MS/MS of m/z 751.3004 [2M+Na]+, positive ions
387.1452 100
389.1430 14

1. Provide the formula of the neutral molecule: C19H25ClN2O3
2. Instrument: Bruker timsTOF Pro 2
3. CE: 20/40/60 eV combined
4. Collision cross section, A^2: 253.9
